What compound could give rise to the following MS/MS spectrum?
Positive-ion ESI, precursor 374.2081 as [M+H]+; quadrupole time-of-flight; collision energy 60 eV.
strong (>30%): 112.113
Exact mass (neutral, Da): 373.2002. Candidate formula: C20H27N3O4. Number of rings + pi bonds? 9. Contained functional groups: carboxylic acid, amide, tertiary amine, benzene ring. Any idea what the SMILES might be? O=C(CN1CCCCCC1)Nc1cccc(NC(=O)C2(C(=O)O)CCC2)c1.
